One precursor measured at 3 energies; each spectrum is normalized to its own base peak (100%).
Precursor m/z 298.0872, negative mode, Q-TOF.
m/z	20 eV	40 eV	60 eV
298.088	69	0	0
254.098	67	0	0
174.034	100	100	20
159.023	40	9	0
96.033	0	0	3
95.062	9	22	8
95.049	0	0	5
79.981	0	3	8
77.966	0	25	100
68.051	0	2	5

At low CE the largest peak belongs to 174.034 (C5H8N3O2S-); by high CE, 77.966 (NO2S-) is largest.
Adduct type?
[M-H]-
Fragment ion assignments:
254.098 C11H16N3O2S-; 174.034 C5H8N3O2S-; 159.023 C5H7N2O2S-; 95.062 C5H7N2-; 77.966 NO2S-
Provide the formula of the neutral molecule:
C12H17N3O4S
Structure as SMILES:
Cc1cnn(C)c1S(=O)(=O)N1CC2(C)CC1(C(=O)O)C2
